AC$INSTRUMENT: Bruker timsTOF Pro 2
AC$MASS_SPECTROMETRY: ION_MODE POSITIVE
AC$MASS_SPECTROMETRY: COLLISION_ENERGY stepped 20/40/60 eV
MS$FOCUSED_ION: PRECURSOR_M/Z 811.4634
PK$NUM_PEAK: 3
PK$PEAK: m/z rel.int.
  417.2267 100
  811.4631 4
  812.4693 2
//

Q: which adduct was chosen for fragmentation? [2M+Na]+
What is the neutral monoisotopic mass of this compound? 394.2369
Identify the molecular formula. C23H30N4O2
